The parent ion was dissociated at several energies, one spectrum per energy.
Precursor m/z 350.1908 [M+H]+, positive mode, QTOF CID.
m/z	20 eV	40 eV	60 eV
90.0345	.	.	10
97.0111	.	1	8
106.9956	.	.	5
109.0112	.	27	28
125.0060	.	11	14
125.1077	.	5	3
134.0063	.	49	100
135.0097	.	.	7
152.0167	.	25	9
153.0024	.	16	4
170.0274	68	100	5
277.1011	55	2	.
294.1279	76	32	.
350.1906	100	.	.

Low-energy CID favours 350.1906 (C18H28N3O2S+), whereas high-energy CID favours 134.0063 (C7H4NS+).
{"fragments": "294.1279 C14H20N3O2S+; 277.1011 C14H17N2O2S+; 170.0274 C7H8NO2S+; 153.0024 C7H5O2S+; 152.0167 C7H6NOS+; 134.0063 C7H4NS+; 125.0060 C6H5OS+; 109.0112 C6H5S+", "formula": "C18H27N3O2S", "smiles": "CC(C)(C)NS(=O)(=O)c1ccccc1CNC1CCCC(C#N)C1"}
